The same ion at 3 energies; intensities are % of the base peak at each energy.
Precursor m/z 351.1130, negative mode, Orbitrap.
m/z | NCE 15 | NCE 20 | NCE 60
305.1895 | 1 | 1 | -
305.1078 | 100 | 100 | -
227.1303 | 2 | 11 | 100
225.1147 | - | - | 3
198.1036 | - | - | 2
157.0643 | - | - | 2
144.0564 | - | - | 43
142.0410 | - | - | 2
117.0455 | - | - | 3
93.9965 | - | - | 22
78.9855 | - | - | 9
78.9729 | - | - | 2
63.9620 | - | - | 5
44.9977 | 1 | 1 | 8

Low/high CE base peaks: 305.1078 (C14H17N4O2S-) / 227.1303 (C13H15N4-).
{"adduct": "[M+HCOO]-", "formula": "C14H18N4O2S", "smiles": "CS(=O)(=O)N1CCC(CNc2ncnc3ccccc23)C1"}
